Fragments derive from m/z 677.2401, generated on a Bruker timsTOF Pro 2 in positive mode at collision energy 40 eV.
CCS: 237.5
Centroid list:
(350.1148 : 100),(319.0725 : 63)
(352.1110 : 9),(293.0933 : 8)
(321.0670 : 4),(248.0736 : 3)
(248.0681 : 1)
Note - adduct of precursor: [2M+Na]+
What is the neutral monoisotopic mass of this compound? 327.1253
Annotated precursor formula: C28H42N6NaO8S2+
Can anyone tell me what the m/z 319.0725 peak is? C13H16N2NaO4S+
Molecular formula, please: C14H21N3O4S
Substructures: amide; imide; sulfone; aniline nitrogen; urea; benzene ring
Exam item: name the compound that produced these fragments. 3-methyl-1-[2-({3-[(propane-2-sulfonyl)methyl]phenyl}amino)acetyl]urea
Top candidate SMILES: CNC(=O)NC(=O)CNc1cccc(CS(=O)(=O)C(C)C)c1
